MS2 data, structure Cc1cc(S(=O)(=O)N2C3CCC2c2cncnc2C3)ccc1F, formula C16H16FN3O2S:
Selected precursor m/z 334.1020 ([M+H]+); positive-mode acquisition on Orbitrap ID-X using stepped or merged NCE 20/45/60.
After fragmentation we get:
334.102 100 C16H17FN3O2S+
145.076 84 C9H9N2+
118.065 16 C8H8N+
160.087 8 C9H10N3+
161.095 8 C9H11N3+
119.060 7 C7H7N2+
117.057 7 C8H7N+
146.071 5 C8H8N3+
94.052 5 C5H6N2+
133.063 4 C7H7N3+
144.068 3 C9H8N2+
133.076 3 C8H9N2+
134.084 3 C8H10N2+
91.054 3 C7H7+
132.055 2 C7H6N3+
227.085 2
